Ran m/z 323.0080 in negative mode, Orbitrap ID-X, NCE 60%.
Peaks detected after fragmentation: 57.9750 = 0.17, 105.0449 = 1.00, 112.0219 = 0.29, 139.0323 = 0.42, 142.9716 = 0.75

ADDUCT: [M-H]-
NEUTRAL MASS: 324.0158
FORMULA: C14H13ClN2OS2
RDBE: 9
GROUPS: amide, thioether, benzene ring, thiazole, aryl chloride
SMILES: O=C(CSc1ccc(Cl)cc1)Nc1nc2c(s1)CCC2
